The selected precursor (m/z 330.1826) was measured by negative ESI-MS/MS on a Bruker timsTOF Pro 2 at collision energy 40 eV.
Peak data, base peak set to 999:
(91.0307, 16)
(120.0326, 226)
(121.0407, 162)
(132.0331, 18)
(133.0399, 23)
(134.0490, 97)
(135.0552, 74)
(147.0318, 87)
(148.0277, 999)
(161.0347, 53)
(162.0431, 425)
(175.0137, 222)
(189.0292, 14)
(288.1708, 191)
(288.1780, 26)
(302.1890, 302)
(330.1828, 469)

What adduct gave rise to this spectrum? [M-H]-
Annotated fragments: 302.1890 C17H24N3O2-, 288.1708 C16H22N3O2-, 175.0137 C8H3N2O3-, 162.0431 C8H6N2O2-, 148.0277 C7H4N2O2-, 134.0490 C7H6N2O-, 121.0407 C6H5N2O-, 120.0326 C6H4N2O-
Assignment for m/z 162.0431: C8H6N2O2-
Neutral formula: C18H25N3O3
Tentative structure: CC(C)C(C(=O)Nc1ccc2c(c1)NC(=O)CO2)N1CCCCC1
What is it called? 3-methyl-N-(3-oxo-3,4-dihydro-2H-1,4-benzoxazin-6-yl)-2-(piperidin-1-yl)butanamide
